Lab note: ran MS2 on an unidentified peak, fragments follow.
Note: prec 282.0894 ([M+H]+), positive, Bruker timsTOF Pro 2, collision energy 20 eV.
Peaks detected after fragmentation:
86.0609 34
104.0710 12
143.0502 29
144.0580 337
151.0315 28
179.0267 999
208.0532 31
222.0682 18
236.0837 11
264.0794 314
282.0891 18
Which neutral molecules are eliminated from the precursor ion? H2O (water) to 264.0794. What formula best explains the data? C14H16ClNO3. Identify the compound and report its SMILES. CC(CNC(=O)C1CC1c1ccccc1Cl)C(=O)O. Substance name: 3-{[2-(2-chlorophenyl)cyclopropyl]formamido}-2-methylpropanoic acid.
